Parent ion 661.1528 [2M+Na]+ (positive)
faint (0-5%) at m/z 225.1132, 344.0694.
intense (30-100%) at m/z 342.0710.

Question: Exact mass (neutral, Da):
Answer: 319.0813
Question: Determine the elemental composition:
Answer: C15H17N3OS2
Question: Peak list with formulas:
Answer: 342.0710 C15H17N3NaOS2+
Question: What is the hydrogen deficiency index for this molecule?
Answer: 9
Question: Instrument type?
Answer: Bruker timsTOF Pro 2
Question: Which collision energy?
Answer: 40 eV
Question: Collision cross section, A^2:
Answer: 247.2
